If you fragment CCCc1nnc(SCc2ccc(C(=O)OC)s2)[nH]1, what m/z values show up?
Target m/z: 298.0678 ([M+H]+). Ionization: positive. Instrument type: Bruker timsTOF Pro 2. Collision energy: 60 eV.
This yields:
strong (>30%): 180.0817 127.0220 [C6H7OS+] 111.9986
medium (5-30%): 155.0166 [C7H7O2S+] 152.0626 99.0270 [C5H7S+] 97.0115 [C5H5S+] 84.0035 [C4H4S+]
CCS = 164.2
